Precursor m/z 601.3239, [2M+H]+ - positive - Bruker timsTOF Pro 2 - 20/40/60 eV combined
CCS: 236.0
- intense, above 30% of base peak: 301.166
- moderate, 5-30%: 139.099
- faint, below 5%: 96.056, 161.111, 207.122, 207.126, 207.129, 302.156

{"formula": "C16H20N4O2", "fragments": "301.166 C16H21N4O2+; 139.099 C6H11N4+", "smiles": "Cc1nnc2n1CCN(C(=O)CCCOc1ccccc1)C2"}
